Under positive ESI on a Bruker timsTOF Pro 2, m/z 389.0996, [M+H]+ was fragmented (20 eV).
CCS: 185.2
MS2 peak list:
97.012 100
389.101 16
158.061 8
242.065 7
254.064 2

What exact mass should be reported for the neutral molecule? 388.0915. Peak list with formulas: 158.061 C10H8NO+; 97.012 C5H5S+. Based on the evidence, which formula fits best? C19H20N2O3S2. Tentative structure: O=S1(=O)CCC(N(Cc2ncc(-c3ccccc3)o2)Cc2cccs2)C1. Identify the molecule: 3-{[(5-phenyl-1,3-oxazol-2-yl)methyl][(thiophen-2-yl)methyl]amino}-1lambda6-thiolane-1,1-dione.
